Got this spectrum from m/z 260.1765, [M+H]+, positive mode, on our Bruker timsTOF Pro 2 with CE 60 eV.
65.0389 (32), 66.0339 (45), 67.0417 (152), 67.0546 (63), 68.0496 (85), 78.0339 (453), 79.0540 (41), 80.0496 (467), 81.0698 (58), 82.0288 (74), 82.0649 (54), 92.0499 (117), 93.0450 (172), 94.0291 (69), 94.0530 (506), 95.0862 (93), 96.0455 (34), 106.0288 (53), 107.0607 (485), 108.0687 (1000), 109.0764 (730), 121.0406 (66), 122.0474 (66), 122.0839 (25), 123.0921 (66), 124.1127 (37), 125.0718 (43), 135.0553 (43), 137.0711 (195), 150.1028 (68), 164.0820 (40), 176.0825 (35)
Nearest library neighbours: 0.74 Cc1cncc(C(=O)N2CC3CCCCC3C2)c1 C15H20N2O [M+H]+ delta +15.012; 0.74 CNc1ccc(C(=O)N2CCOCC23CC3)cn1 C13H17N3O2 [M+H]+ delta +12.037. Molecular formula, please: C15H21N3O. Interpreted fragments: 109.0764 C6H9N2+, 108.0687 C6H8N2+, 94.0530 C5H6N2+. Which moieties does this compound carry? amide; pyridine; pyrrolidine. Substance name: N-methyl-4-(octahydro-1H-isoindole-2-carbonyl)pyridin-2-amine. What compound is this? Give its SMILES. CNc1cc(C(=O)N2CC3CCCCC3C2)ccn1.
